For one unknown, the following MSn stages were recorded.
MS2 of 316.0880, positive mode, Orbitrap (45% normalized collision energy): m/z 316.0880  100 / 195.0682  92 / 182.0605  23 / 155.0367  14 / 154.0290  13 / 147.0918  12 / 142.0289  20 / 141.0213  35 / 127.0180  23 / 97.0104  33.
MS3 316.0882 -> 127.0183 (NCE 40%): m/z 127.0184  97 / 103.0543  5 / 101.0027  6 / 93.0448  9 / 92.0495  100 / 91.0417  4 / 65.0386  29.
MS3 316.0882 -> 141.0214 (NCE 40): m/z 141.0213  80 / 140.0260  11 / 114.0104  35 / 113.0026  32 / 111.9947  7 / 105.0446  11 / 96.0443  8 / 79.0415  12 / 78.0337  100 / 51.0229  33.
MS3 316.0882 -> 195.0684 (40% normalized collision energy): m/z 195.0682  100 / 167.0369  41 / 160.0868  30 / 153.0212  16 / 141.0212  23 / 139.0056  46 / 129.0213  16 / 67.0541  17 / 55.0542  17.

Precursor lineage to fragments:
C13H19ClN3O2S+ -(C7H13NO2S)-> C6H6ClN2+
C13H19ClN3O2S+ -(C3H7NO2S)-> C10H12ClN2+
State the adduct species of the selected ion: [M+H]+. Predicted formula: C13H18ClN3O2S. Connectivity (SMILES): O=S(=O)(NC1CCCN(c2ccncc2Cl)C1)C1CC1.
